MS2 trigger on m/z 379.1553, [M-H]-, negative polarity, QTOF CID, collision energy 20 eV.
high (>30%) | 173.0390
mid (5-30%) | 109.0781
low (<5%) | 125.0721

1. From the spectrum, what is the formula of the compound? C16H24N6O3S
2. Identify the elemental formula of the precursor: C16H23N6O3S-
3. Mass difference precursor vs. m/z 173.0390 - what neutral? C10H14N4O
4. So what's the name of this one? N-[1-(1-ethyl-1H-pyrazol-5-yl)-2-oxopiperidin-3-yl]-2-(propan-2-yl)-1H-imidazole-4-sulfonamide
5. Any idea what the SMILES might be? n1c(S(=O)(=O)NC2CCCN(c3ccnn3CC)C2=O)c[nH]c1C(C)C
